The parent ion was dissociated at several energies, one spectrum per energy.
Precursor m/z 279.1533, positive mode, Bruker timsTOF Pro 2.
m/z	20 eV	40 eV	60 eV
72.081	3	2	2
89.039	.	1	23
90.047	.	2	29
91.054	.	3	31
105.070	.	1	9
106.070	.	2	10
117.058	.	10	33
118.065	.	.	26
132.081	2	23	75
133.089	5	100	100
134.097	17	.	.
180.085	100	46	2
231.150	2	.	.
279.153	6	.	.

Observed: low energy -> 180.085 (C10H14NS+) base peak; high energy -> 133.089 (C9H11N+) base peak.
{"adduct": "[M+H]+", "fragments": "180.085 C10H14NS+; 134.097 C9H12N+; 133.089 C9H11N+; 132.081 C9H10N+; 118.065 C8H8N+; 117.058 C8H7N+; 91.054 C7H7+; 90.047 C7H6+", "formula": "C15H22N2OS", "smiles": "CSCc1cccc(NC(C)C(=O)N2CCCC2)c1"}
